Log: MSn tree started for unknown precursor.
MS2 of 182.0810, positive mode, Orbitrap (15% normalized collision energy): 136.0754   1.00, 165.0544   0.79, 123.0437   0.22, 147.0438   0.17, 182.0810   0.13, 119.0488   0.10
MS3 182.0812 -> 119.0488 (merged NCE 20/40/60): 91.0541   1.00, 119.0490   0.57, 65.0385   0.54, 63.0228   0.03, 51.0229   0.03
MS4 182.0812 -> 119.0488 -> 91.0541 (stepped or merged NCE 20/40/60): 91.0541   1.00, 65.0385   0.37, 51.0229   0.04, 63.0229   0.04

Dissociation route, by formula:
C9H12NO3+ -(CH5NO2)-> C8H7O+ -(CO)-> C7H7+
Adduct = [M+H]+
Formula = C9H11NO3
Class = Carboxylic acids and derivatives / Amino acids, peptides, and analogues
Smiles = NC(Cc1ccc(O)cc1)C(=O)O
Name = L-tyrosine
